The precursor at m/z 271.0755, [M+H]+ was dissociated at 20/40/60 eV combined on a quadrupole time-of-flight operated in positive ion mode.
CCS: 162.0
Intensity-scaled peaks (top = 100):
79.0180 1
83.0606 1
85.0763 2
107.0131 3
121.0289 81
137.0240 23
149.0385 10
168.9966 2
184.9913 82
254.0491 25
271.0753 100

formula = C11H14N2O4S
smiles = O1COc2cc(S(=O)(=O)N3CCC(N)C3)ccc21
name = 1-(1,3-dioxaindane-5-sulfonyl)pyrrolidin-3-amine
